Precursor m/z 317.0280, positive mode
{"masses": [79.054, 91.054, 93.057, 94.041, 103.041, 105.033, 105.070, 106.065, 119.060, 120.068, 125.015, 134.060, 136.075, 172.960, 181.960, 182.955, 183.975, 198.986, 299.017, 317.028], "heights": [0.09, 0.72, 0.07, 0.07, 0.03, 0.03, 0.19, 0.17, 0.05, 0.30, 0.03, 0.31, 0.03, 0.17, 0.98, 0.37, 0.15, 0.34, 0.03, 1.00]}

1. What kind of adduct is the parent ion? [M+H]+
2. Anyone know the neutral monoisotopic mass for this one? 316.0211
3. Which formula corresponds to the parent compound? C15H13BrN2O
4. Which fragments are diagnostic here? 91.054 = benzyl/tropylium
5. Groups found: amide, benzene ring, aryl bromide
6. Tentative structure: c1cccc(CC(=O)NN=Cc2ccc(Br)cc2)c1
7. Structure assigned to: N'-(4-bromobenzylidene)-2-phenylacetohydrazide
8. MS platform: Orbitrap ID-X
9. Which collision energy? merged NCE 20/30/60
